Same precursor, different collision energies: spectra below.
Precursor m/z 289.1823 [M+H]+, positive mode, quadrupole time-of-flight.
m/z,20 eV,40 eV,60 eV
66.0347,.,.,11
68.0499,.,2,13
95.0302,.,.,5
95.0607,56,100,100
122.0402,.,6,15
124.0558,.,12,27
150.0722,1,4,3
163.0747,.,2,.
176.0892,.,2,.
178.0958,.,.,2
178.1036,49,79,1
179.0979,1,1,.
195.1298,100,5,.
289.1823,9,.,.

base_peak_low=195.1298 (C11H16FN2+); base_peak_high=95.0607 (C5H7N2+)
{"fragments": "195.1298 C11H16FN2+, 178.1036 C11H13FN+, 124.0558 C7H7FN+, 122.0402 C7H5FN+, 95.0607 C5H7N2+, 68.0499 C4H6N+, 66.0347 C4H4N+", "formula": "C16H21FN4", "smiles": "C(NC1CCN(c2ccc(F)cc2)CC1)c1c[nH]nc1C"}
